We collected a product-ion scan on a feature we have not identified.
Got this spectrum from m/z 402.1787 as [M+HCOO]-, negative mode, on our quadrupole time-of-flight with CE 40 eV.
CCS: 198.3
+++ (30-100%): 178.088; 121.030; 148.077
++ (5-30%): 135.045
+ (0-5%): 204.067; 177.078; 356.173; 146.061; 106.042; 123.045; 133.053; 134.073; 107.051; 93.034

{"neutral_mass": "357.1801", "precursor_ion": "C19H24N5O5-", "fragments": "356.173 C18H22N5O3-; 204.067 C11H10NO3-; 178.088 C10H12NO2-; 177.078 C8H9N4O-; 148.077 C9H10NO-; 135.045 C8H7O2-; 121.030 C7H5O2-", "formula": "C18H23N5O3", "rdbe": "10", "groups": "phenol, urea, benzene ring, morpholine", "smiles": "Cc1nc2n(n1)CC(NC(=O)N1CCOC(c3cccc(O)c3)C1)CC2"}
